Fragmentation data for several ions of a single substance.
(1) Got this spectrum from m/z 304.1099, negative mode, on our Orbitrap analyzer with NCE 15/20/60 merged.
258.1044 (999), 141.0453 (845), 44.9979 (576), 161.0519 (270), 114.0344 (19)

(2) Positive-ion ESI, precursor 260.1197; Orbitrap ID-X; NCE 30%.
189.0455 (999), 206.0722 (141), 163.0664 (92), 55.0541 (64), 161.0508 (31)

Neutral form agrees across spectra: 259.1117 from 304.1099 as [M+HCOO]-, 259.1124 from 260.1197 as [M+H]+.
{"formula": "C14H14FN3O", "fragments": "from the [M+HCOO]- precursor, 258.1044 C14H13FN3O-; 161.0519 C9H6FN2-; 141.0453 C9H5N2-", "smiles": "O=C(NCC1CC1)c1cc(-c2ccn[nH]2)ccc1F"}
